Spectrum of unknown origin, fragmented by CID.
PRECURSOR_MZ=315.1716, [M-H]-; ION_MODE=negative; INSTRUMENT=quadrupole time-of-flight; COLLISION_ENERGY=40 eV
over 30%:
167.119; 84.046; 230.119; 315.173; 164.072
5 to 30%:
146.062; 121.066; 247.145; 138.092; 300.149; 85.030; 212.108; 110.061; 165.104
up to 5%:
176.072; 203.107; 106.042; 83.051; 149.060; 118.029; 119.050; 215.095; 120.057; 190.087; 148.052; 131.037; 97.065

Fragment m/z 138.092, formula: C8H12NO-. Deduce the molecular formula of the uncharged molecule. C18H24N2O3. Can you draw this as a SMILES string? CCc1ccc(O)c(C(=O)N2CCC(NC(=O)C3CC3)CC2)c1.
